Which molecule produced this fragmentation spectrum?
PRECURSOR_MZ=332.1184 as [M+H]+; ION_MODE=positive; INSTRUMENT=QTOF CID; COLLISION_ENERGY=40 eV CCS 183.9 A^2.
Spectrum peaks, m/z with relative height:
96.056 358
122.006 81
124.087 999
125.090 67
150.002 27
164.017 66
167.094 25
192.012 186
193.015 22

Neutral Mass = 331.1103
Formula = C15H17N5O2S
Groups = amide, thiophene
Smiles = CCn1cnnc1CCNC(=O)c1nc(-c2cccs2)oc1C
